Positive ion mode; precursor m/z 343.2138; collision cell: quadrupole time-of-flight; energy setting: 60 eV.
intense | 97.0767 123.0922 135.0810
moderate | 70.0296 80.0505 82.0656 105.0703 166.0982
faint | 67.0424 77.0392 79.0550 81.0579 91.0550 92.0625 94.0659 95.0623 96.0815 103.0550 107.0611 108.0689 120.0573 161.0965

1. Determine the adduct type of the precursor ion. [M+H]+
2. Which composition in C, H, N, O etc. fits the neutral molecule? C19H26N4O2
3. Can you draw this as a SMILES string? COc1ccc2c(c1)CCCN(C(=O)NC(C)c1cnn(C)c1C)C2
4. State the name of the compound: N-[1-(1,5-dimethyl-1H-pyrazol-4-yl)ethyl]-7-methoxy-2,3,4,5-tetrahydro-1H-2-benzazepine-2-carboxamide
